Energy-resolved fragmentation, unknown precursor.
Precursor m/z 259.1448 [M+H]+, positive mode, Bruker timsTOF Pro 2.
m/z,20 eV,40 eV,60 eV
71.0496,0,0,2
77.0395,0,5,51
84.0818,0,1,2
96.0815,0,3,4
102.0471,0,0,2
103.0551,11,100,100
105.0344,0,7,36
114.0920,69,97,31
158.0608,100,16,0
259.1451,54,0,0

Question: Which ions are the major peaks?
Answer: 158.0608 C10H8NO+, 114.0920 C6H12NO+, 77.0395 C6H5+
Question: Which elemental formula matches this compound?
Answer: C15H18N2O2
Question: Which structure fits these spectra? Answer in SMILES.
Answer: OC1CCN(Cc2ncc(-c3ccccc3)o2)CC1
Question: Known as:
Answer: 1-[(5-phenyl-1,3-oxazol-2-yl)methyl]piperidin-4-ol
